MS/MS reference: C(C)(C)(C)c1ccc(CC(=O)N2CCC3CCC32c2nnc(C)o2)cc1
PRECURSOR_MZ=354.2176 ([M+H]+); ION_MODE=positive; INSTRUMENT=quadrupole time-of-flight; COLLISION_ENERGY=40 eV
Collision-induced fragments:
82.066=24%
96.081=100% C6H10N+
99.056=5%
105.070=7%
117.070=4% C9H9+
119.086=9% C9H11+
121.077=19% C7H9N2+
132.094=11% C10H12+
138.103=28% C7H12N3+
139.087=4% C7H11N2O+
147.117=74% C11H15+
180.114=19% C9H14N3O+
Ion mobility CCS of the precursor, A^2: 192.1
